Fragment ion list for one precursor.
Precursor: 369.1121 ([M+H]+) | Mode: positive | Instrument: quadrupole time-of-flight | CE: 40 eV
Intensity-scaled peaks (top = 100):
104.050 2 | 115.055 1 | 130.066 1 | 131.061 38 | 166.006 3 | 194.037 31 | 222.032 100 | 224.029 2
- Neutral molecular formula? C19H17ClN4O2
- Molecular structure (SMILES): O=C(NCc1nc2ccccc2[nH]1)c1cc(N2CCCC2=O)ccc1Cl
